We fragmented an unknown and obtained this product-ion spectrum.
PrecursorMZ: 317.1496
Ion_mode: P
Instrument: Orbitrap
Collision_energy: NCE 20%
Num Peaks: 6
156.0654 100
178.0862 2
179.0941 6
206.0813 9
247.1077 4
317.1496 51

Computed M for [M+H]+: 317.1496 - 1.0073 = 316.1423
A 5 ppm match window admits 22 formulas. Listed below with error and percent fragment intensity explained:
C17H20N2O4 +0.1 ppm, 100%
C15H22F2N2OS +0.7 ppm, 93%
C12H23F3N2O2S -2.9 ppm, 90%
C11H21N6O3P +3.3 ppm, 100%
C10H17FN8O3 +4.9 ppm, 100%
Rather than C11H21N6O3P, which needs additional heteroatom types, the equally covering C17H20N2O4 is selected (+0.1 ppm, RDBE 9).
Diagnostic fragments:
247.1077 C13H15N2O3+, loss of C4H6O
206.0813 C11H12NO3+, loss of C6H9NO
179.0941 C10H13NO2+, loss of C7H8NO2
Candidate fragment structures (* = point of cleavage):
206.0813 *C(=O)N1CC(C)Oc2ccc(OC)cc21
179.0941 *N1CC(C)Oc2ccc(OC)cc21
The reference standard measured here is 6-methoxy-2-methyl-4-(2-propyl-1,3-oxazole-4-carbonyl)-3,4-dihydro-2H-1,4-benzoxazine, C17H20N2O4, n1c(C(=O)N2CC(C)Oc3ccc(OC)cc32)coc1CCC.
